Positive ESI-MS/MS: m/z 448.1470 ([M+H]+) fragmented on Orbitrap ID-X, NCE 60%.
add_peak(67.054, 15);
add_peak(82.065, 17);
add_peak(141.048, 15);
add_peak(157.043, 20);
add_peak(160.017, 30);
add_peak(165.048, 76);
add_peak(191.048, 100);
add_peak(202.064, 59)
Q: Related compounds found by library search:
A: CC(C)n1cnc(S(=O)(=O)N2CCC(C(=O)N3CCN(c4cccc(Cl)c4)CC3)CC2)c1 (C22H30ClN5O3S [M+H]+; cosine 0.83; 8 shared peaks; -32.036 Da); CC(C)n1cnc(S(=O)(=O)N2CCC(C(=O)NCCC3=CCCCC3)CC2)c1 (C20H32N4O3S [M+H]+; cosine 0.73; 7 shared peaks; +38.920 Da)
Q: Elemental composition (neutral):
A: C20H25N5O3S2
Q: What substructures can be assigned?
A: amide; sulfonamide; benzene ring; piperidine; imidazole; thiazole
Q: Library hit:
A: N-(6-METHYL-1,3-BENZOTHIAZOL-2-YL)-1-{[1-(PROPAN-2-YL)-1H-IMIDAZOL-4-YL]SULFONYL}PIPERIDINE-4-CARBOXAMIDE
Q: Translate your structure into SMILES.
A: Cc1ccc2nc(NC(=O)C3CCN(S(=O)(=O)c4cn(C(C)C)cn4)CC3)sc2c1
